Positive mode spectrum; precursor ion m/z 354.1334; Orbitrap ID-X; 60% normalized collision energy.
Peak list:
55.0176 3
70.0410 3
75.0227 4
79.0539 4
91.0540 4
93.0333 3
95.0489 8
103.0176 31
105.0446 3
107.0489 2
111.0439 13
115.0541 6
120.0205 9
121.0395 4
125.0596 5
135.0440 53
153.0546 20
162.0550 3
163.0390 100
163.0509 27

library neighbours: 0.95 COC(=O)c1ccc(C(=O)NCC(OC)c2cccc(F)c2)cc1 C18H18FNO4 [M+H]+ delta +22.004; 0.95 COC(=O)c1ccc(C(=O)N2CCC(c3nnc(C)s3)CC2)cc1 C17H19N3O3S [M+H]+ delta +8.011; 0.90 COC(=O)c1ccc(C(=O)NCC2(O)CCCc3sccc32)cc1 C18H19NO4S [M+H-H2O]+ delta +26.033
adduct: [M+H]+
candidate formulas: C20H19NO5 (-0.6 ppm), C17H20FNO6 (-3.8 ppm), C9H21ClN9O2P (+4.8 ppm); 37 CHNOPSFCl formulas within 5 ppm
formula: C20H19NO5
fragments: 163.0390 C9H7O3+; 135.0440 C8H7O2+; 125.0596 C7H9O2+; 120.0205 C7H4O2+; 115.0541 C9H7+; 111.0439 C6H7O2+; 103.0176 C7H3O+; 95.0489 C6H7O+
smiles: COC(=O)c1ccc(C(=O)NCC#CCOc2ccccc2OC)cc1
